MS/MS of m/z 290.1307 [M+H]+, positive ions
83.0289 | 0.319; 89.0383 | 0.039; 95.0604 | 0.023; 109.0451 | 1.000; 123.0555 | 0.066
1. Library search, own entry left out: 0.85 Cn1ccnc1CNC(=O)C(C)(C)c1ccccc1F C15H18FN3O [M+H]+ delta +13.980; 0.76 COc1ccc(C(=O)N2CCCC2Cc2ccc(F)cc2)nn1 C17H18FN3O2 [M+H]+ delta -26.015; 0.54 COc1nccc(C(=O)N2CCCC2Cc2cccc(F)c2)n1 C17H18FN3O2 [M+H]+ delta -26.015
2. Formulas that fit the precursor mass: C15H16FN3O2 (+2.7 ppm), C13H21FNO3P (-3.1 ppm), C10H14F3N7 (-9.9 ppm); 25 CHNOPSFCl formulas within 10 ppm
3. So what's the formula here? C15H16FN3O2
4. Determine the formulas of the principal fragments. 123.0555 C6H7N2O+; 109.0451 C7H6F+; 89.0383 C7H5+
5. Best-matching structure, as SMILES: Cc1nc(C(=O)N(C)Cc2ccccc2F)c(=O)[nH]c1C
6. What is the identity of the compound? N-[(2-fluorophenyl)methyl]-N,5,6-trimethyl-3-oxo-3,4-dihydropyrazine-2-carboxamide
7. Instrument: Bruker timsTOF Pro 2
8. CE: 60 eV
9. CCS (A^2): 163.1
